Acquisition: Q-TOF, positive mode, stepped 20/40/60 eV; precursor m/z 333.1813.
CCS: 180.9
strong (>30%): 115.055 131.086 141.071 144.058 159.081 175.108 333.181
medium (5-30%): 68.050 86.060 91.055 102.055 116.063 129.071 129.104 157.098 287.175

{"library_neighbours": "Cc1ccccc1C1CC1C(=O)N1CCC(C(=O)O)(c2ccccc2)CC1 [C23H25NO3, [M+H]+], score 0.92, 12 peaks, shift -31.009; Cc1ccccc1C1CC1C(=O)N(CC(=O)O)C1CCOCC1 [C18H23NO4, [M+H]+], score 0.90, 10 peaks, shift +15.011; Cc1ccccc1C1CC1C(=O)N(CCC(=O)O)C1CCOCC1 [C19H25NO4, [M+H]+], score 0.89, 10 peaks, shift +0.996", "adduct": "[M+H]+", "formula": "C18H24N2O4", "diagnostic_ions": "91.055 = benzyl/tropylium", "smiles": "Cc1ccccc1C1CC1C(=O)N1CC(O)C(N(C)CC(=O)O)C1"}
